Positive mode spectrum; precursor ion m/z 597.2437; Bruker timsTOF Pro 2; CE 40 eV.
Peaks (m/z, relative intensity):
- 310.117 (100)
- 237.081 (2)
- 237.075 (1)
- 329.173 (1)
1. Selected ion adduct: [2M+Na]+
2. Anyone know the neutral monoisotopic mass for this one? 287.1270
3. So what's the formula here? C15H17N3O3
4. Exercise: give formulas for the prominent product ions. 310.117 C15H17N3NaO3+
